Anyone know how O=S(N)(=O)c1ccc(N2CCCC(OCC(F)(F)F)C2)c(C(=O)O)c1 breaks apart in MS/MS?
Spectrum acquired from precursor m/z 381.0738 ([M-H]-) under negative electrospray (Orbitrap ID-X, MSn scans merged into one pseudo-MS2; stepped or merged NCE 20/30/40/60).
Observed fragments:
# Intense (30-100%)
68.996 [CF3-], 145.077, 237.070 [C11H13N2O2S-], 317.077 [C13H15F2N2O3S-]
# Moderate (5-30%)
61.971 [NOS-], 78.973 [HNO2S-], 79.981 [H2NO2S-], 99.006 [C2H2F3O-], 119.062, 183.023 [C7H7N2O2S-], 209.039 [C9H9N2O2S-]
# Faint (0-5%)
77.966 [NO2S-]
